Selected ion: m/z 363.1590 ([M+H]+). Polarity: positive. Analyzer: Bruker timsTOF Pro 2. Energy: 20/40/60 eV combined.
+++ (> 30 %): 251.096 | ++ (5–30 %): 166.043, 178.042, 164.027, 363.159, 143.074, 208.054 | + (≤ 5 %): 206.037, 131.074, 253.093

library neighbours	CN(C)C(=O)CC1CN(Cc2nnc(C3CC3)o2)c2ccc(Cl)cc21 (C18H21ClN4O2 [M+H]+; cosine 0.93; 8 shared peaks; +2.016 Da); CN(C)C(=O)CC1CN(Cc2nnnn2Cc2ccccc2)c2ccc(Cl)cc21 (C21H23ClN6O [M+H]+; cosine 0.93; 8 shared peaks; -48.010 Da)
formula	C18H23ClN4O2
precursor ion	C18H24ClN4O2+
fragments	251.096 C13H16ClN2O+; 178.042 C10H9ClN+; 166.043 C9H9ClN+; 164.027 C9H7ClN+; 143.074 C10H9N+
smiles	CC(C)c1nnc(CN2CC(CC(=O)N(C)C)c3cc(Cl)ccc32)o1
